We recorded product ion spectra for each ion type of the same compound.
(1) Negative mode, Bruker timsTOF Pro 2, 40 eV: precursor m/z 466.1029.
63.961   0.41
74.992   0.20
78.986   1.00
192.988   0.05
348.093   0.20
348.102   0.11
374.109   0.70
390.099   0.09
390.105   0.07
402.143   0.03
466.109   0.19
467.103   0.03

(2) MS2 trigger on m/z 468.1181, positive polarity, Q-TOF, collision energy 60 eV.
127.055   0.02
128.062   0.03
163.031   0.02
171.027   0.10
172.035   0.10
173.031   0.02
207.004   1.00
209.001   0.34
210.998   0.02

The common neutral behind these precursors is 467.1102 from 466.1029 as [M-H]-, 467.1108 from 468.1181 as [M+H]+.
Question: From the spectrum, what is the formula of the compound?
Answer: C21H26ClN3O3S2
Question: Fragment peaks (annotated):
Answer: from the [M+H]+ precursor, 172.035 C11H8S+, 171.027 C11H7S+
Question: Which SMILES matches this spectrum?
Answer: O=C(CN1CCN(Cc2ccc(-c3ccccc3Cl)s2)CC1)NC1CCS(=O)(=O)C1
